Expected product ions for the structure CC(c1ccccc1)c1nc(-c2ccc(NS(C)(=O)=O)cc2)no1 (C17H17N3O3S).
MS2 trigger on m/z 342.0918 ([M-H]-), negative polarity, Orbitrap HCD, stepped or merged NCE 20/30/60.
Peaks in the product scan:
63.9620 : 5, 78.9855 : 23, 130.0409 : 41, 131.0486 : 18, 209.0257 : 100, 342.0912 : 68
